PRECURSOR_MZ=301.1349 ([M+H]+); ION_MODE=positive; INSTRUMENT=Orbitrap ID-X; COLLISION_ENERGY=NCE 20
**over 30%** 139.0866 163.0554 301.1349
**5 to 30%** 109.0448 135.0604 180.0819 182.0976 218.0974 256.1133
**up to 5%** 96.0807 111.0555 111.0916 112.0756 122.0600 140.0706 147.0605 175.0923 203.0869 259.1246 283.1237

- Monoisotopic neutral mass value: 300.1274
- Identify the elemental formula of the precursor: C17H18FN2O2+
- State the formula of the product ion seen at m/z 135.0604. C9H8F+
- What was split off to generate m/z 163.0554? C7H10N2O
- Provide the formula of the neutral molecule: C17H17FN2O2
- Unsaturation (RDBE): 10
- Contained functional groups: amide, benzene ring, aryl fluoride
- Structure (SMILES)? O=C(Nc1noc2c1CCCC2)C1CC1c1ccc(F)cc1
